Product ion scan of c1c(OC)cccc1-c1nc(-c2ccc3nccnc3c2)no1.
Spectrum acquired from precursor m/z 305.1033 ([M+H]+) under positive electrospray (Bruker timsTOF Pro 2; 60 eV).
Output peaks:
172.051 = 100 / 156.056 = 73 / 90.034 = 66 / 130.053 = 28 [C8H6N2+] / 117.045 = 22 [C7H5N2+] / 103.036 = 17 / 129.045 = 16 [C8H5N2+] / 102.034 = 14
Collision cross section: 177.3
